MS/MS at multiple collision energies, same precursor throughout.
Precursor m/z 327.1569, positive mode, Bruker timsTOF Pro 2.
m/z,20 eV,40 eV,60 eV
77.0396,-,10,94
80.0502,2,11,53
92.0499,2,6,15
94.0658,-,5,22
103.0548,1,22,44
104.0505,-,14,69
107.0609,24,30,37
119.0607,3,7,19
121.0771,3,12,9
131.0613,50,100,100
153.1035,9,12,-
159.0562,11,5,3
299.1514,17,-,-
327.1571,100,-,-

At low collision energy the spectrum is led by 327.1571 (C16H19N6O2+); at high energy, 131.0613 (C8H7N2+) takes over.
{"adduct": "[M+H]+", "fragments": "159.0562 C9H7N2O+; 131.0613 C8H7N2+; 119.0607 C7H7N2+; 107.0609 C6H7N2+; 94.0658 C6H8N+; 92.0499 C6H6N+; 80.0502 C5H6N+; 77.0396 C6H5+", "formula": "C16H18N6O2", "smiles": "COC1CN(C(=O)Cn2cc3ccccc3n2)CC1c1c[nH]nn1"}
